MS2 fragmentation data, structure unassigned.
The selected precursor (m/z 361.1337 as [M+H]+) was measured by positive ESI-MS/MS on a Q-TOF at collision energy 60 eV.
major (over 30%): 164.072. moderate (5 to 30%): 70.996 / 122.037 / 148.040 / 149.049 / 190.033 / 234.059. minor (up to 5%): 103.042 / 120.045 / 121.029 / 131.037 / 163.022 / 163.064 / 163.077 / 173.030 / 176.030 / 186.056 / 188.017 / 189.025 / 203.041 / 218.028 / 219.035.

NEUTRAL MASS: 360.1256
PRECURSOR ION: C17H21N4O3S+
FRAGMENTS: 234.059 C12H12NO2S+; 190.033 C10H8NOS+; 188.017 C10H6NOS+
FORMULA: C17H20N4O3S
RDBE: 10
GROUPS: methoxy, tertiary amine, benzene ring, thiazole
SMILES: COc1ccc(-c2nc(CN(C)Cc3noc(C)n3)cs2)cc1OC
NAME: {[2-(3,4-dimethoxyphenyl)-1,3-thiazol-4-yl]methyl}(methyl)[(5-methyl-1,2,4-oxadiazol-3-yl)methyl]amine
